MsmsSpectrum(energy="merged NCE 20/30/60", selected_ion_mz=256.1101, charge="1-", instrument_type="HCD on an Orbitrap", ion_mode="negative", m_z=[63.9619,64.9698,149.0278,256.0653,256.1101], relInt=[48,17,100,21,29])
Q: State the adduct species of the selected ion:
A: [M-H]-
Q: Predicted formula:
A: C14H15N3O2
Q: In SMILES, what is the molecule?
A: c1c(N2CCOC(c3ccccc3)C2)nc[nH]c1=O
